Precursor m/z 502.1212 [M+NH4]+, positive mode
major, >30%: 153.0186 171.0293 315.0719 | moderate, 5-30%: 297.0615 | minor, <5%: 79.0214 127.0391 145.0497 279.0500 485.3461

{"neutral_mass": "484.0853", "formula": "C20H20O14", "fragments": "315.0719 C13H15O9+; 297.0615 C13H13O8+; 171.0293 C7H7O5+; 153.0186 C7H5O4+; 127.0391 C6H7O3+", "class": "Tannins", "np_class": "Shikimates and Phenylpropanoids / Phenolic acids (C6-C1) / Gallotannins", "smiles": "O=C(OCC1OC(OC(=O)c2cc(O)c(O)c(O)c2)C(O)C(O)C1O)c1cc(O)c(O)c(O)c1", "reported_from": "Phyllanthus emblica, Terminalia chebula and 6 more", "instrument": "Orbitrap ID-X", "collision_energy": "15% (normalized)"}
